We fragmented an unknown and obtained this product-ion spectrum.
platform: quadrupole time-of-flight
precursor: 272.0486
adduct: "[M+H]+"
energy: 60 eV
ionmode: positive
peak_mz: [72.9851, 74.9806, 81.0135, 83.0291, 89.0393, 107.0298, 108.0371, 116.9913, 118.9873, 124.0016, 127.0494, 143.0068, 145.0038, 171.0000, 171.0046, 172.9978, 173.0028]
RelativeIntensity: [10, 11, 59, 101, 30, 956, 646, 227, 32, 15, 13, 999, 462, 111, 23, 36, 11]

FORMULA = C12H11ClFNO3
RDBE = 7
SMILES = O=C(O)C1(NC(=O)c2cc(C)c(F)cc2Cl)CC1
